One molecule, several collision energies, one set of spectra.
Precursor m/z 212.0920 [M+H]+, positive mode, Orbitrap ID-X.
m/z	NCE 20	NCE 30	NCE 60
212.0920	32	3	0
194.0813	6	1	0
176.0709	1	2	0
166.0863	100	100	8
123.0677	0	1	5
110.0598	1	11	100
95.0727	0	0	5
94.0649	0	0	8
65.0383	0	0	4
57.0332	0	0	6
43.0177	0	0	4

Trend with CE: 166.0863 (C9H12NO2+) dominant early, 110.0598 (C6H8NO+) dominant late.
Propose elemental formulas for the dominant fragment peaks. 166.0863 C9H12NO2+; 110.0598 C6H8NO+
Deduce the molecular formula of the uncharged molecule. C10H13NO4
SMILES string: Cc1ccn(CC(C)(O)C(=O)O)c(=O)c1
